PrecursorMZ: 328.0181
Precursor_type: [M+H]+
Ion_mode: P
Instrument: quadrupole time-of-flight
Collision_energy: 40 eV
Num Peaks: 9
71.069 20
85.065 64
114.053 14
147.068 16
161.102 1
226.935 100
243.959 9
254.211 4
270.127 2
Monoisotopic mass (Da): 327.0106. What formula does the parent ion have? C13H15BrNO4+. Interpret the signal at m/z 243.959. C8H7BrNO3+. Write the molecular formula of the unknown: C13H14BrNO4. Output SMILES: COC1CC(NC(=O)c2cc(Br)cc(C(=O)O)c2)C1.
